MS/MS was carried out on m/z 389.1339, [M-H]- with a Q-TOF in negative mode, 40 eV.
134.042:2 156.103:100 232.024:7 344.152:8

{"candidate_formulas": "C20H23FN2O3S (-0.4 ppm), C16H19FN8OS (+6.5 ppm), C20H18N6O3 (-7.3 ppm); 140 CHNOPSFCl formulas within 10 ppm", "formula": "C20H23FN2O3S", "smiles": "O=C(O)CCC1CCCN(C(=O)Cc2csc(Cc3ccc(F)cc3)n2)C1", "name": "3-[1-(2-{2-[(4-fluorophenyl)methyl]-1,3-thiazol-4-yl}acetyl)piperidin-3-yl]propanoic acid"}
